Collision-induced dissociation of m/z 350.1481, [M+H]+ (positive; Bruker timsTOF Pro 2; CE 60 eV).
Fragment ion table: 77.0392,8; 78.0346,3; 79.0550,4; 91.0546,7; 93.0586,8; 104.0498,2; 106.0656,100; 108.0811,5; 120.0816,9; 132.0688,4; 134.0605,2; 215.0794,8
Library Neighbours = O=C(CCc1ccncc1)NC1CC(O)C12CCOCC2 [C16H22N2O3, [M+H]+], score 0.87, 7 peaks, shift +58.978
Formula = C18H18F3N3O
Fragments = 215.0794 C10H10F3N2+, 132.0688 C8H8N2+, 108.0811 C7H10N+, 106.0656 C7H8N+, 91.0546 C7H7+
Diagnostic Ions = 91.0546 = benzyl/tropylium
Smiles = O=C(CCc1ccncc1)Nc1cccc2c1CN(CC(F)(F)F)C2
